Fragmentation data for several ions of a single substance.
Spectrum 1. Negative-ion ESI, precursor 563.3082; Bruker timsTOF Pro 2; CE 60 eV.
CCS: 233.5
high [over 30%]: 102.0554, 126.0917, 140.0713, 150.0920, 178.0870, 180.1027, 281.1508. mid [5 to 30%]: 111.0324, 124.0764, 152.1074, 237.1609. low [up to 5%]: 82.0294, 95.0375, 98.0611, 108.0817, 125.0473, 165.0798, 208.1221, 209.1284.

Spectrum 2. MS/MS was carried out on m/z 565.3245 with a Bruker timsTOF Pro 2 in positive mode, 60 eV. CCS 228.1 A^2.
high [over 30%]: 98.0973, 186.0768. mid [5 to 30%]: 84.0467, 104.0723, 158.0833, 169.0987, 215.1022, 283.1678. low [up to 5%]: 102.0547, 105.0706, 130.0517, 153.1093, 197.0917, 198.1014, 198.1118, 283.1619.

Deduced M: 282.1577 from 563.3082 as [2M-H]-, 282.1586 from 565.3245 as [2M+H]+.
FORMULA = C14H22N2O4
FRAGMENTS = from the [2M+H]+ precursor, 215.1022 C9H15N2O4+; 186.0768 C8H12NO4+; 169.0987 C8H13N2O2+; 104.0723 C4H10NO2+; 98.0973 C6H12N+
SMILES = CCN(CC(=O)O)C(=O)C1CC(=O)N(C2CCCC2)C1
